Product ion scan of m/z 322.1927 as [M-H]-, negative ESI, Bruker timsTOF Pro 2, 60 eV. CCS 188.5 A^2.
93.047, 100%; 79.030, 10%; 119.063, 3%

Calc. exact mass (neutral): 323.1998. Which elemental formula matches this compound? C20H25N3O. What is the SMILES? CC(C)c1ncncc1C(=O)NC1CCC(c2ccccc2)CC1.
